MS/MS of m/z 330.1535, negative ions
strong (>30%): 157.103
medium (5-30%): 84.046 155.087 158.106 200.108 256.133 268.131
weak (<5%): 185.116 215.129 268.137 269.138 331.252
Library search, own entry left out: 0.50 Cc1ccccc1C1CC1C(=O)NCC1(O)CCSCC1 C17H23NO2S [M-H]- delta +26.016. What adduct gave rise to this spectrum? [M-H]-. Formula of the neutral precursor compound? C19H25NO2S. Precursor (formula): C19H24NO2S-. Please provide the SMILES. c1ccc2c(c1)C1(CCC2)CC1C(=O)NCC1(O)CCSCC1. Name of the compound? N-[(4-hydroxythian-4-yl)methyl]-3',4'-dihydro-2'H-spiro[cyclopropane-1,1'-naphthalene]-3-carboxamide. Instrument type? Bruker timsTOF Pro 2. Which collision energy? 40 eV. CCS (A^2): 183.6.
